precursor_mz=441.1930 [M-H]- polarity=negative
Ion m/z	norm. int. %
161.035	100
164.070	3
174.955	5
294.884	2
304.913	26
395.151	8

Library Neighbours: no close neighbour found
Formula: C26H26N4O3
Fragments: 395.151 C24H19N4O2-
Instrument: Orbitrap ID-X
Collision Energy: 20% (normalized)
